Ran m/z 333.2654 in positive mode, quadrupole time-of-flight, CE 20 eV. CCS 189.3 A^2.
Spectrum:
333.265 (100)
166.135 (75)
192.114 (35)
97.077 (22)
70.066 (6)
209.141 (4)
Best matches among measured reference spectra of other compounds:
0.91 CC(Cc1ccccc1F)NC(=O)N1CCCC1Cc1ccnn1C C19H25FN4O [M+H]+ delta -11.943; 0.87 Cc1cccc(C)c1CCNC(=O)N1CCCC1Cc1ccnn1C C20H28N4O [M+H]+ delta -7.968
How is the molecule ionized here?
[M+H]+
Best-fit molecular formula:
C19H32N4O
Ring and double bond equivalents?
6
Substructures:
urea, pyrrolidine, pyrazole
2D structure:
CC(CC1CCCCC1)NC(=O)N1CCCC1Cc1ccnn1C
